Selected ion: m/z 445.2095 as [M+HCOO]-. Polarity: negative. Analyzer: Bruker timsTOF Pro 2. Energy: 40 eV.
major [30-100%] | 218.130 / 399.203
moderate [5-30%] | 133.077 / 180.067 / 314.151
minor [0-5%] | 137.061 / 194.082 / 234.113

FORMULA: C21H28N4O4
SMILES: COc1cc(OC)cc(C(=O)NCC2CCn3ncc(C(=O)NC(C)C)c3C2)c1
NAME: 5-{[(3,5-dimethoxyphenyl)formamido]methyl}-N-(propan-2-yl)-4H,5H,6H,7H-pyrazolo[1,5-a]pyridine-3-carboxamide
